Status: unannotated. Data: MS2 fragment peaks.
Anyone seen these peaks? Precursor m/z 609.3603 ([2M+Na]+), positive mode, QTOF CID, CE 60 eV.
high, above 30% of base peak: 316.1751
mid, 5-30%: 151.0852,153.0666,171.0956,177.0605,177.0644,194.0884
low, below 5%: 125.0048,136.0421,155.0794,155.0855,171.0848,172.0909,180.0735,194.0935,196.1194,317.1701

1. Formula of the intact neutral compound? C14H23N5O2
2. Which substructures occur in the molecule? lactam; urea; pyrazole
3. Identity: 3-[1-(1-ethyl-1H-pyrazol-4-yl)ethyl]-1-(1-methyl-2-oxopiperidin-3-yl)urea
4. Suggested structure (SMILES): CCn1cc(C(C)NC(=O)NC2CCCN(C)C2=O)cn1
